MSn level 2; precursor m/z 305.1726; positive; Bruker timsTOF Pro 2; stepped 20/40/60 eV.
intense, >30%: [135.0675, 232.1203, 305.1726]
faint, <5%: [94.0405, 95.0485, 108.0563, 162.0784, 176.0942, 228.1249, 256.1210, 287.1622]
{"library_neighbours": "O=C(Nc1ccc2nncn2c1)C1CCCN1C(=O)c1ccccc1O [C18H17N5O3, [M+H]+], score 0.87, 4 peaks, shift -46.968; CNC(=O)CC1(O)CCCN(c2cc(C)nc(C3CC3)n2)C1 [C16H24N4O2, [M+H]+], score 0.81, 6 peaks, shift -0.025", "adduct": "[M+H]+", "candidate_formulas": "C14H20N6O2 (+1.8 ppm), C19H22F2O (+4.8 ppm), C22H21F (+8.5 ppm), C15H29O2PS (+9.0 ppm); 23 CHNOPSFCl formulas within 10 ppm", "formula": "C14H20N6O2", "precursor_ion": "C14H21N6O2+", "fragments": "287.1622 C14H19N6O+, 232.1203 C11H14N5O+, 228.1249 C12H14N5+, 162.0784 C7H8N5+, 135.0675 C6H7N4+", "smiles": "CNC(=O)CC1(O)CCCN(c2ccc3nc(C)nn3n2)C1"}
